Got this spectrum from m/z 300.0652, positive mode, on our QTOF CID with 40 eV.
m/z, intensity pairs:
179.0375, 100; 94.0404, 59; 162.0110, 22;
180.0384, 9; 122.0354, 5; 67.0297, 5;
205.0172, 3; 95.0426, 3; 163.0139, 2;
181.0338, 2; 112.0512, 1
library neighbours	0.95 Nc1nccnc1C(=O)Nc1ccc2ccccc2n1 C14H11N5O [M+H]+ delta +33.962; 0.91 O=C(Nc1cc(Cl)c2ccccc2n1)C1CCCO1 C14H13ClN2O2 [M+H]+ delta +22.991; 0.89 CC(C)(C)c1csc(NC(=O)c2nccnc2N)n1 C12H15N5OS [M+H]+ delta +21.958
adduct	[M+H]+
formula	C14H10ClN5O
smiles	c1(NC(=O)c2nccnc2N)ccc2c(Cl)cccc2n1
